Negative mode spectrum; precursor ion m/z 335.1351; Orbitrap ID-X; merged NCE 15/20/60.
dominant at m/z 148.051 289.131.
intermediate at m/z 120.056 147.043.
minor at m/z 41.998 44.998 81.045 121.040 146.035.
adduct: [M+HCOO]-
formula: C14H18N4O3
groups: amide, alcohol, tertiary amine, benzene ring, pyrrolidine, imidazole
smiles: O=C(CN1CCCC1CO)Nc1ccc2[nH]c(=O)[nH]c2c1
name: 2-[(2R)-2-(hydroxymethyl)pyrrolidin-1-yl]-N-(2-oxo-2,3-dihydro-1H-1,3-benzodiazol-5-yl)acetamide
